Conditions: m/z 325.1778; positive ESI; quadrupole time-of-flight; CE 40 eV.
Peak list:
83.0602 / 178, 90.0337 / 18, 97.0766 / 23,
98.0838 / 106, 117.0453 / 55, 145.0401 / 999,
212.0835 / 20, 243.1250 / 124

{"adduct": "[M+H]+", "formula": "C17H20N6O", "name": "7-[4-methyl-3-(1-methyl-1H-imidazol-2-yl)piperazine-1-carbonyl]-1H-indazole", "smiles": "CN1CCN(C(=O)c2cccc3cn[nH]c23)CC1c1nccn1C"}
